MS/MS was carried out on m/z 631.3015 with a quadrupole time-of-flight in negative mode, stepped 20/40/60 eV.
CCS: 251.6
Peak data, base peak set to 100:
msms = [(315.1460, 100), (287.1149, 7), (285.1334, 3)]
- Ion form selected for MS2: [2M-H]-
- MONOISOTOPIC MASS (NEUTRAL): 316.1535
- What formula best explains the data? C16H20N4O3
- What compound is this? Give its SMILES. N(C(=O)c1ccc(C)c(OCC)c1)C1CCOC1c1ncn[nH]1
